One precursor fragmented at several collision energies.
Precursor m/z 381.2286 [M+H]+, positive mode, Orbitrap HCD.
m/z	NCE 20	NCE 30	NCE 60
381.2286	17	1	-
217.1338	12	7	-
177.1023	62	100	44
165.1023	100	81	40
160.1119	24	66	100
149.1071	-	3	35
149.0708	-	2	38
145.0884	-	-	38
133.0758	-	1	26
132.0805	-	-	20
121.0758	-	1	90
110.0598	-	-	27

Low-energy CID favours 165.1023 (C9H13N2O+), whereas high-energy CID favours 160.1119 (C11H14N+).
FRAGMENTS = 217.1338 C13H17N2O+; 177.1023 C10H13N2O+; 165.1023 C9H13N2O+; 160.1119 C11H14N+; 149.1071 C9H13N2+; 149.0708 C8H9N2O+; 145.0884 C10H11N+; 133.0758 C8H9N2+
FORMULA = C22H28N4O2
SMILES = CN(C)c1ccc(C2(C(=O)NCc3cccnc3N3CCOCC3)CC2)cc1
